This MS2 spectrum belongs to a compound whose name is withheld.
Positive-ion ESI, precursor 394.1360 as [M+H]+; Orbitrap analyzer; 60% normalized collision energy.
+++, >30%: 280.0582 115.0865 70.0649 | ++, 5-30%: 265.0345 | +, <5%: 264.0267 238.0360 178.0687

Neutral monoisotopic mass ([M+H]+): 394.1360 - 1.0073 = 393.1287 Da
Tolerance 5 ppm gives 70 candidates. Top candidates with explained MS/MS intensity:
C15H25FN3O4PS 0.0 ppm, 99%
C14H19ClF3N7O -1.1 ppm, 98%
C14H21F2N5O4S +1.3 ppm, 99%
C17H23N5O2S2 -1.5 ppm, 99%
C17H15N9O3 -2.7 ppm, 100%
Fragments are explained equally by C17H23N5O2S2 and C17H15N9O3; identified formula C17H23N5O2S2 (-1.5 ppm, RDBE 9).
Main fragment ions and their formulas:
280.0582 C12H14N3OS2+, loss of C5H10N2O
115.0865 C5H11N2O+, loss of C12H13N3OS2
70.0649 C4H8N+, loss of C13H16N4O2S2; pyrrolinium (proline/pyrrolidine immonium)
Annotation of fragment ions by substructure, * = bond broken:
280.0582 *C(=O)Nc1nc(C)c(-c2csc(C(C)(C)C)n2)s1
115.0865 *N1CCCC1C(N)=O
70.0649 *C1CCCN1*
Compound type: Organic acids and derivatives > Carboxylic acids and derivatives > Amino acids, peptides, and analogues
ID: Cc1nc(NC(=O)N2CCCC2C(N)=O)sc1-c1csc(C(C)(C)C)n1  FORMULA: C17H23N5O2S2
